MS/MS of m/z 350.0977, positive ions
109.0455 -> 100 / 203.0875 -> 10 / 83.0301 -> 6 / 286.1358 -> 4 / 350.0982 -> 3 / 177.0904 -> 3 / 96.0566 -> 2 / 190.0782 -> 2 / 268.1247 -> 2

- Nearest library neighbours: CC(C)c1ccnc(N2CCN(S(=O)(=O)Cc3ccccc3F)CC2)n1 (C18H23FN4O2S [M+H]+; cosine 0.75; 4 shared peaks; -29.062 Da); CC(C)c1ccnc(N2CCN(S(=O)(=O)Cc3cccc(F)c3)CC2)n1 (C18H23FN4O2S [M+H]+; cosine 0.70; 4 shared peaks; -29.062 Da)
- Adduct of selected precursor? [M+H]+
- Molecular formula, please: C16H16FN3O3S
- What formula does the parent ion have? C16H17FN3O3S+
- Formula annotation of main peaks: 109.0455 C7H6F+
- Structure, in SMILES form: Cc1cc(S(=O)(=O)Nc2ccnn2Cc2ccc(F)cc2)c(C)o1
- Which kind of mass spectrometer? Bruker timsTOF Pro 2
- Collision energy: stepped 20/40/60 eV
- CCS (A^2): 179.9
